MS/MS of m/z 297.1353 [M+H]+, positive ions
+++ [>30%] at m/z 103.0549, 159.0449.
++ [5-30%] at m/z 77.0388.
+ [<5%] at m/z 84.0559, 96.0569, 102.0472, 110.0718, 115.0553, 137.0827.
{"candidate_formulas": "C9H16N10S (0.0 ppm), C16H16N4O2 (+2.4 ppm), C15H21ClN2O2 (-3.8 ppm), C10H18F2N4O4 (-5.4 ppm), C11H22FN2O4P (-7.1 ppm); 29 CHNOPSFCl formulas within 10 ppm", "formula": "C16H16N4O2", "rdbe": "11", "smiles": "Cc1cccc2cc(C(=O)N3CCn4c(C)nnc4C3)oc12", "instrument": "Bruker timsTOF Pro 2", "collision_energy": "60 eV", "ccs": "174.4"}
